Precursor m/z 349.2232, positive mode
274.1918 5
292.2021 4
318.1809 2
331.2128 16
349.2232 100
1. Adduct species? [M+H]+
2. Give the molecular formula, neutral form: C18H28N4O3
3. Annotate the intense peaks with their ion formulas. 331.2128 C18H27N4O2+, 292.2021 C16H26N3O2+, 274.1918 C16H24N3O+
4. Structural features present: amide, alcohol, tertiary amine, urea, benzene ring, piperidine
5. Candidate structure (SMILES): CNC(=O)NCC(=O)NCC1CCN(CC(O)c2ccccc2)CC1
6. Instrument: Orbitrap ID-X
7. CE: 15% (normalized)
